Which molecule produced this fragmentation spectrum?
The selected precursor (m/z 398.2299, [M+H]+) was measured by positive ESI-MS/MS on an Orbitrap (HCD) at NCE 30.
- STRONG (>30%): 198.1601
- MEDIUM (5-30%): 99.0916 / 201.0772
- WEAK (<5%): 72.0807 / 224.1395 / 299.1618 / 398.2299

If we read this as [M+H]+, the neutral should be 398.2299 - 1.0073 = 397.2226 Da.
Note: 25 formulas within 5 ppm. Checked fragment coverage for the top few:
C20H27N7O2 0.0 ppm, 100%
C16H32FN3O7 +0.5 ppm, 99%
C20H35N3OS2 +1.2 ppm, 99%
C17H36FN3O2S2 -1.7 ppm, 99%
Fragments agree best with C20H27N7O2, which has 11 rings plus double bonds and a 0.0 ppm error.
Assigned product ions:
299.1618 C15H19N6O+, loss of C5H9NO
201.0772 C10H9N4O+, loss of C10H19N3O
198.1601 C10H20N3O+, loss of C10H8N4O
99.0916 C5H11N2+, loss of C15H17N5O2
Assign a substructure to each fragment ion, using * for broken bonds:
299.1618 *CN1CCN(C(=O)NCc2cccnc2-n2ccnc2)CC1
201.0772 *C(=O)NCc1cccnc1-n1ccnc1
198.1601 *N1CCN(CC(=O)N2CCCC2)CC1
99.0916 *CN1CCN(*)CC1
Structure: O=C(CN1CCN(C(=O)NCc2cccnc2-n2ccnc2)CC1)N1CCCC1 (C20H27N7O2).
